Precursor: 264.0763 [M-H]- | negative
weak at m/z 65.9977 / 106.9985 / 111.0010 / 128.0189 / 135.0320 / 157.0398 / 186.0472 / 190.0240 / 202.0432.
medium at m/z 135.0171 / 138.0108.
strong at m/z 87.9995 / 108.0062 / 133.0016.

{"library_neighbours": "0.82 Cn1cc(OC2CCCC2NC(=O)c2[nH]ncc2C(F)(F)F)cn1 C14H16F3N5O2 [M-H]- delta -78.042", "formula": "C10H11F4N3O", "rdbe": "5", "groups": "amide; piperidine; pyrazole; trifluoromethyl", "smiles": "O=C(c1[nH]ncc1C(F)(F)F)N1CCC(F)CC1", "name": "4-fluoro-1-[4-(trifluoromethyl)-1H-pyrazole-5-carbonyl]piperidine", "instrument": "Bruker timsTOF Pro 2", "collision_energy": "60 eV", "ccs": "161.8"}
